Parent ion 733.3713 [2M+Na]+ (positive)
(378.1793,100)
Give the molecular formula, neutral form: C20H25N3O3
State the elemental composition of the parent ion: C40H50N6NaO6+
Instrument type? Bruker timsTOF Pro 2
CE: stepped 20/40/60 eV
CCS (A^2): 275.9
